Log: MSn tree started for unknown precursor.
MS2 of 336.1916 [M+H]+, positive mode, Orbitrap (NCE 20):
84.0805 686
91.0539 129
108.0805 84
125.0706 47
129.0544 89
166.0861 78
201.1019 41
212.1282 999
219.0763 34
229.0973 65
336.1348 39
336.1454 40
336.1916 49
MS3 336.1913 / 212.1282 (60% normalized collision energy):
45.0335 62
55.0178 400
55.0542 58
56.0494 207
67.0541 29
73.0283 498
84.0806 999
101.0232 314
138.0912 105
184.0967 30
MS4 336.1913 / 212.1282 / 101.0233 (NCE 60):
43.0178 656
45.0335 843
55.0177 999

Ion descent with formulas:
C17H26N3O4+, minus C6H8N2O gives C11H18NO3+, minus C7H13N gives C4H5O3+
1. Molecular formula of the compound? C17H25N3O4
2. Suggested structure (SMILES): CCOC(=O)CCC(=O)N1CCCC(Oc2nc(C)cc(C)n2)C1
